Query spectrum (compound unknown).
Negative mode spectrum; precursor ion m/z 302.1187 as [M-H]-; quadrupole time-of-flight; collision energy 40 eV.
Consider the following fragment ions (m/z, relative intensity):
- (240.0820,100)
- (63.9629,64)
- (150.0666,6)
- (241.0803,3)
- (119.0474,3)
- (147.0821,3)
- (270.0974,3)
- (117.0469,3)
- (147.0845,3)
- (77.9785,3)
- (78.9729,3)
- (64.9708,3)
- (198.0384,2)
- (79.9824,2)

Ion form [M-H]-; neutral M computed as 302.1187 + 1.0073 = 303.1260.
Exam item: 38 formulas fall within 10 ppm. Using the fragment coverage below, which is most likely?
C9H22FN3O5S -1.5 ppm, 94%
C12H21N3O4S +2.3 ppm, 97%
C7H22ClN7O2S +5.1 ppm, 92%
C7H19F2N7O2S -9.6 ppm, 97%
Fragment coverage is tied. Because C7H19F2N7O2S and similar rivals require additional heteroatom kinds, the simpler C12H21N3O4S is chosen (+2.3 ppm; RDBE 4).
Working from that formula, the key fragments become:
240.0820 C10H14N3O2S-, loss of C2H6O2
150.0666 C7H8N3O-, loss of C5H12O3S
63.9629 O2S-, loss of C12H20N3O2
Output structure COCCS(=O)(=O)NC1CCCOC1c1cnn(C)c1, formula C12H21N3O4S.
